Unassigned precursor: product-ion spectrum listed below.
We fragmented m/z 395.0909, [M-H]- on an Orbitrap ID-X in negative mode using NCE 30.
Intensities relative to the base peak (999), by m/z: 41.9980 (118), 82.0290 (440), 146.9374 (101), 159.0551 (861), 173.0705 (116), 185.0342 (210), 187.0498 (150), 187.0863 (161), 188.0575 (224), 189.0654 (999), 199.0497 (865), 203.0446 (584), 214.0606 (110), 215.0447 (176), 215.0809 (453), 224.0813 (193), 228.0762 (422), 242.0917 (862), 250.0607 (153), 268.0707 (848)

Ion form [M-H]-; neutral M computed as 395.0909 + 1.0073 = 396.0982.
Neutral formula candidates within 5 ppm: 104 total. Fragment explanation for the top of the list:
C18H13FN6O4 -0.1 ppm, 99%
C14H18ClN8O2P +0.7 ppm, 99%
C10H15ClF2N10O3 -0.9 ppm, 96%
C19H17N4O4P -1.4 ppm, 99%
C20H17ClN4O3 -1.9 ppm, 99%
Peak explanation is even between C20H17ClN4O3 and C18H13FN6O4. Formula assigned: C20H17ClN4O3 (-1.9 ppm, RDBE 14).
Key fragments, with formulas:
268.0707 C14H10N3O3-, loss of C6H6ClN
242.0917 C13H12N3O2-, loss of C7H4ClNO
199.0497 C11H7N2O2-, loss of C9H9ClN2O
189.0654 C10H9N2O2-, loss of C10H7ClN2O
159.0551 C9H7N2O-, loss of C11H9ClN2O2
Which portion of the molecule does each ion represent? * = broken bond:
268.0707 *C(=O)Cn1c(=O)cnc2cc(C(=O)NC3CC3)ccc21
242.0917 *Cn1c(=O)cnc2cc(C(=O)NC3CC3)ccc21
159.0551 *Cn1c(=O)cnc2cc(*)ccc21
Confirmed: O=C(Cn1c(=O)cnc2cc(C(=O)NC3CC3)ccc21)Nc1ccc(Cl)cc1 (C20H17ClN4O3).
